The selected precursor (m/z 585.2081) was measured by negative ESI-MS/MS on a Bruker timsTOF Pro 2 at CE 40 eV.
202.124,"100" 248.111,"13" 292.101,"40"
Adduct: [2M-H]-
Neutral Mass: 293.1086
Formula: C15H19NO3S
Fragments: 292.101 C15H18NO3S-; 248.111 C14H18NOS-; 202.124 C13H16NO-
Smiles: Cc1cccc(CCC(=O)NC2(C(=O)O)CCSC2)c1
